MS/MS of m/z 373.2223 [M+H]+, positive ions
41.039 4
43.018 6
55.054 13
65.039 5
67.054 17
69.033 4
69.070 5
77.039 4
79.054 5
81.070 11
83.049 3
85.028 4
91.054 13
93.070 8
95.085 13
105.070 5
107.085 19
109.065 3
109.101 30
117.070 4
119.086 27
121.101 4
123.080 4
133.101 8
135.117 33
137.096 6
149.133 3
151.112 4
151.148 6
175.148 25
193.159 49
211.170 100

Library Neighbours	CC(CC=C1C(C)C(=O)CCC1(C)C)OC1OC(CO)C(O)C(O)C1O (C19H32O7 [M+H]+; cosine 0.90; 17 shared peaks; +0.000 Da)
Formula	C19H32O7
Neutral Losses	C6H10O5 (an anhydrohexose) to 211.170, C6H12O6 (a hexose) to 193.159
Class	Lipids and lipid-like molecules > Fatty Acyls > Fatty acyl glycosides
Np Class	Terpenoids > Apocarotenoids > Apocarotenoids(ε-)
Groups	ketone; alcohol; glycoside
Smiles	CC1=CC(=O)CC(C)(C)C1CCC(C)OC1OC(CO)C(O)C(O)C1O
Name	3,5,5-Trimethyl-4-[3-(beta-D-glucopyranosyloxy)butyl]-2-cyclohexene-1-one
Instrument	Orbitrap ID-X, MSn scans merged into one pseudo-MS2
Collision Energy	merged NCE 15/20/40/60
